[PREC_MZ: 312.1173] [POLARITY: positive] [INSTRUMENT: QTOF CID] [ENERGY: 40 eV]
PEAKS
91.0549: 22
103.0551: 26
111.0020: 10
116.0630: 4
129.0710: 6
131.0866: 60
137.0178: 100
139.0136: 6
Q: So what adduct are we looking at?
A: [M+H]+
Q: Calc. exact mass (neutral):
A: 311.1092
Q: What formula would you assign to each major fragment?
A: 137.0178 C6H5N2S+, 131.0866 C10H11+, 129.0710 C10H9+, 103.0551 C8H7+, 91.0549 C7H7+
Q: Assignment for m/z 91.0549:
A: C7H7+
Q: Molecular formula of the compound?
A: C17H17N3OS
Q: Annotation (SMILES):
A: O=C(NCc1cn2ccsc2n1)C1(c2ccccc2)CCC1
